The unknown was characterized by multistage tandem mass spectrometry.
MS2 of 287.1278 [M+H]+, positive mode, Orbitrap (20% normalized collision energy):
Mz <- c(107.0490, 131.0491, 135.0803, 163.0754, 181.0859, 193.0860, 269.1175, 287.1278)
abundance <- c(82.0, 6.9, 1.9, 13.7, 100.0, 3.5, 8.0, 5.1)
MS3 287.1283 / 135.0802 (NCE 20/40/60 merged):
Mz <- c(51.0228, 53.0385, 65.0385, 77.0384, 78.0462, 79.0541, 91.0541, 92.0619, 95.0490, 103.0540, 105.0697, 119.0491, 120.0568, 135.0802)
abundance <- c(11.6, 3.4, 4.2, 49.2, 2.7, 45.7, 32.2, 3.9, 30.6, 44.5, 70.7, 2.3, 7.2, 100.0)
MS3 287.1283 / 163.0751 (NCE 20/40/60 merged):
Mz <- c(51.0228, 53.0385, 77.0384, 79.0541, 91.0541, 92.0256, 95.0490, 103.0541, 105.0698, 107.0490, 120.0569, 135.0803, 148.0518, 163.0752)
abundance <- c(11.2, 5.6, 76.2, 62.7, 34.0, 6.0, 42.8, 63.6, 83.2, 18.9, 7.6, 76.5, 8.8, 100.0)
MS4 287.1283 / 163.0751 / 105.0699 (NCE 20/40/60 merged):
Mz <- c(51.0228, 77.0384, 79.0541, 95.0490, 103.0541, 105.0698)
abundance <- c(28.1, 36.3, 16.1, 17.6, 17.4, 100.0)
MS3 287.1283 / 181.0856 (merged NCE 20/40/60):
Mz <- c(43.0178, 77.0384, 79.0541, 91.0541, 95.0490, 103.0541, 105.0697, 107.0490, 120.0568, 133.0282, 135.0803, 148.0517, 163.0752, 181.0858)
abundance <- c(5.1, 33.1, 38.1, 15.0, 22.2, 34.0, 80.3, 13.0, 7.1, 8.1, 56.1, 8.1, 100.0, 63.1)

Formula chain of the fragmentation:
C17H19O4+, minus C8H8O3 gives C9H11O+
C17H19O4+, minus C7H8O2 gives C10H11O2+, minus C2H2O2 gives C8H9+
C17H19O4+, minus C7H6O gives C10H13O3+
Molecular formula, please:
C17H18O4
What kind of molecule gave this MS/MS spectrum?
Linear 1,3-diarylpropanoids
Structure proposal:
COc1cccc(OC)c1C(=O)CCc1ccc(O)cc1
